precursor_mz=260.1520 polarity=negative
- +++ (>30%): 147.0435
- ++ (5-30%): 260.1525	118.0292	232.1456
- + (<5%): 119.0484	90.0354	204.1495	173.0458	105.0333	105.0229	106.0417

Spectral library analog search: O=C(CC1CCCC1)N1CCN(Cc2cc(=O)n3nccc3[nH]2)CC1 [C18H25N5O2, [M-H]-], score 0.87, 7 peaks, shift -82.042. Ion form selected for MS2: [M-H]-. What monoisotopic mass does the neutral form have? 261.1590. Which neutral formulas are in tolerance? C13H19N5O (+1.2 ppm), C13H27NS2 (+3.0 ppm), C10H20FN5O2 (-3.2 ppm), C8H19F4N5 (+6.2 ppm), C12H23NO5 (+6.3 ppm); 7 CHNOPSFCl formulas within 10 ppm. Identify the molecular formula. C13H19N5O. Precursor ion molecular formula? C13H18N5O-. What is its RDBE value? 7. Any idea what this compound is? 5-{[3-(methylamino)piperidin-1-yl]methyl}-4H,7H-pyrazolo[1,5-a]pyrimidin-7-one. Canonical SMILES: n1ccc2[nH]c(CN3CCCC(NC)C3)cc(=O)n12. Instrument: Bruker timsTOF Pro 2. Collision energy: 40 eV. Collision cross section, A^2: 166.0.
